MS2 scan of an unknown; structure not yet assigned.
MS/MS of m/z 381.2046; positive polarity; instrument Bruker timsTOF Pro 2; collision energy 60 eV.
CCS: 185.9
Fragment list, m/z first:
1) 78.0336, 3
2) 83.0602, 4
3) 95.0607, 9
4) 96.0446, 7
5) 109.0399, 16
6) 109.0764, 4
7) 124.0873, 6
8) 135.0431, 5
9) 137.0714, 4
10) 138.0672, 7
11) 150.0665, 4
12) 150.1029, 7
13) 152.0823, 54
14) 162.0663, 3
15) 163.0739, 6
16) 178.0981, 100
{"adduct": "[M+H]+", "formula": "C20H24N6O2", "smiles": "COc1ccnc(N2CCN(C(C)c3nc(-c4ccccc4C)no3)CC2)n1"}
